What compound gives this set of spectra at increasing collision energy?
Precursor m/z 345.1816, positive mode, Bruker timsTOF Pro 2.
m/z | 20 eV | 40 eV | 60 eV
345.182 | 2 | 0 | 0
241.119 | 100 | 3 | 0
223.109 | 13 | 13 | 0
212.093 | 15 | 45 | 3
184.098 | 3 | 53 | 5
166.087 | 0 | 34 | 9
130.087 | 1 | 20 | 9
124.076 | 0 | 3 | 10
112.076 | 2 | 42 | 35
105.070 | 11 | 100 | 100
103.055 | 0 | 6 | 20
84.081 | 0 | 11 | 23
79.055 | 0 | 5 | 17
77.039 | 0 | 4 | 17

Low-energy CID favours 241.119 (C11H17N2O4+), whereas high-energy CID favours 105.070 (C8H9+).
Precursor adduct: [M+H]+. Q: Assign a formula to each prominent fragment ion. 241.119 C11H17N2O4+, 223.109 C11H15N2O3+, 212.093 C10H14NO4+, 184.098 C9H14NO3+, 166.087 C9H12NO2+, 130.087 C6H12NO2+, 112.076 C6H10NO+, 105.070 C8H9+. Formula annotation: C19H24N2O4. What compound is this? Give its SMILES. CC(c1ccccc1)N1CC(C(=O)N2CCCC(C(=O)O)C2)CC1=O.
